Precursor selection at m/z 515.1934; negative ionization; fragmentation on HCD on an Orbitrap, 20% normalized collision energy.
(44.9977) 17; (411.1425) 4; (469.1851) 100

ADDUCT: [M+HCOO]-
CANDIDATE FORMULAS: C29H33Cl2F (+1.8 ppm), C17H32FN4O8P (+2.2 ppm), C26H30O8 (+2.4 ppm), C18H33Cl2FN6O3 (-4.9 ppm); 121 CHNOPSFCl formulas within 5 ppm
FORMULA: C26H30O8
NEUTRAL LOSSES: CH2O2 (formic acid from the adduct) to 469.1851
CLASS: Prenol lipids / Triterpenoids
NP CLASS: Terpenoids > Triterpenoids
GROUPS: lactone; ketone; furan; epoxide
SMILES: CC1(C)OC2CC(=O)OCC23C1CC(=O)C1(C)C3CCC2(C)C(c3ccoc3)OC(=O)C3OC321
NAME: Limonin
REPORTED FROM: Citrus reticulata, Citrus medica, among others
